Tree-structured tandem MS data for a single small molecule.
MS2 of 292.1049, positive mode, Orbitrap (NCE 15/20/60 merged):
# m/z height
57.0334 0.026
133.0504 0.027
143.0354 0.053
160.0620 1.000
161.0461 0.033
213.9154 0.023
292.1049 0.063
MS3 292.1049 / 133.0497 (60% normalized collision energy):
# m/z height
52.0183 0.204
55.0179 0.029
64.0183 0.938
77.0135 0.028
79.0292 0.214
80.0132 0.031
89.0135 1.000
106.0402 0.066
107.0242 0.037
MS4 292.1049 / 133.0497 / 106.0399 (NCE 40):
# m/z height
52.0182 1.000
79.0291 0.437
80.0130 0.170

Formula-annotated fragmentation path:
C12H14N5O4+, minus C7H5N5 gives C5H9O4+
- Adduct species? [M+H]+
- Which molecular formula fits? C12H13N5O4
- Which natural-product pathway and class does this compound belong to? Carbohydrates; Nucleosides; Purine nucleos(t)ides
- Tentative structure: N#Cc1cn(C2OC(CO)C(O)C2O)c2ncnc(N)c12
- Compound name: Toyocamycin
- Source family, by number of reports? Streptomycetaceae
